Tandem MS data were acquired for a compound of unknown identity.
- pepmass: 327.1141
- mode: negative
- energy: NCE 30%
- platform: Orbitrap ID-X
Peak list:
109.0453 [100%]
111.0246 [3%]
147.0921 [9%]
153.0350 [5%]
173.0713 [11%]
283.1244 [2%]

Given [M-H]-, one obtains M = 327.1141 + 1.0073 = 328.1214 Da.
31 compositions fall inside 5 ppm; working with C18H17FN2O3 (-2.9 ppm; RDBE 11).
Taking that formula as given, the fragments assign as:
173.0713 C10H9N2O-, loss of C8H7FO2
147.0921 C9H11N2-, loss of C9H5FO3
109.0453 C7H6F-, loss of C11H10N2O3
Portions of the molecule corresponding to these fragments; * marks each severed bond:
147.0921 *NCc1ccc(*)c(C2CC2)n1
109.0453 *Cc1ccc(F)cc1
Formula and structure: C18H17FN2O3; O=C(Cc1ccc(F)cc1)NCc1ccc(C(=O)O)c(C2CC2)n1
